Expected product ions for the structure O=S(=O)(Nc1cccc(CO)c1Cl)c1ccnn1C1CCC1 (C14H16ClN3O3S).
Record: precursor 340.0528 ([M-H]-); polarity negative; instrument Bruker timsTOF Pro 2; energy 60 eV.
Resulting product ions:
65.0144[0.13] = C3HN2-; 93.0462[0.67] = C5H5N2-; 102.0364[0.09] = C7H4N-; 109.0409[0.13]; 118.0297[1.00] = C7H4NO-;
155.0147[0.85]; 312.0226[0.36] = C12H11ClN3O3S-
CCS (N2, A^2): 172.5
